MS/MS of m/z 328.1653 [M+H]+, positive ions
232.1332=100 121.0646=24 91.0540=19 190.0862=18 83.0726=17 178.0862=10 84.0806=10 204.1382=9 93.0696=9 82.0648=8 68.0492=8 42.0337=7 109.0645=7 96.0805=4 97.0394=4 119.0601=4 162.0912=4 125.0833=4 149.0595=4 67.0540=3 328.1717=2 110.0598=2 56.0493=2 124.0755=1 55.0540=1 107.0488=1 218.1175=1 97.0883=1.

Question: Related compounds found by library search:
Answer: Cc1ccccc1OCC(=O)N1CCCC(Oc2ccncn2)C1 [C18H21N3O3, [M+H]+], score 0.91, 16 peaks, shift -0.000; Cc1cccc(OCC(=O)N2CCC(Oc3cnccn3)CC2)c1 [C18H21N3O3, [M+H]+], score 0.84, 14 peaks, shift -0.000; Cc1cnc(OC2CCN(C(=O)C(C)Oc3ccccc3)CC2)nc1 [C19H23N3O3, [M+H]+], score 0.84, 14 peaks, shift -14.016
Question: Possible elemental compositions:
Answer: C16H23F2N3S (-0.2 ppm), C18H21N3O3 (-0.8 ppm), C10H23ClFN7O2 (-1.7 ppm), C13H22ClN7O (+1.8 ppm), C13H21F4N3O2 (+3.2 ppm); 18 CHNOPSFCl formulas within 5 ppm
Question: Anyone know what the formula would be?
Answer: C18H21N3O3
Question: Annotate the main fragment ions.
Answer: 232.1332 C14H18NO2+; 190.0862 C11H12NO2+; 121.0646 C8H9O+; 91.0540 C7H7+; 83.0726 C5H9N+
Question: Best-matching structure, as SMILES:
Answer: Cc1ccccc1OCC(=O)N1CCC(Oc2cccnn2)CC1
Question: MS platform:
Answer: Orbitrap ID-X
Question: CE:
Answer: merged NCE 15/20/60
